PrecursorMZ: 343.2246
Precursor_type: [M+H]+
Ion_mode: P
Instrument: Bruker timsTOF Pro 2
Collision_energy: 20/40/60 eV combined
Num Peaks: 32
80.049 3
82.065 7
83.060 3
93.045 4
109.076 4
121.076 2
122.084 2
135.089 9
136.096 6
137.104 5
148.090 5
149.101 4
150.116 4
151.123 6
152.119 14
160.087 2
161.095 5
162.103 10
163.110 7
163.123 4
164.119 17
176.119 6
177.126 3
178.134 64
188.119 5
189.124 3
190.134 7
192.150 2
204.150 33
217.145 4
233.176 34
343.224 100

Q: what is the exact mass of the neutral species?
342.2168
What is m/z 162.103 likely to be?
C9H12N3+
Suggest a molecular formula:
C18H26N6O
RDB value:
9
Groups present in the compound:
tertiary amine, aniline nitrogen, piperazine, pyrimidine
Please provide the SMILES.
Cc1cc(N2CCN(Cc3noc(C4CC4)n3)CC2)nc(C(C)C)n1
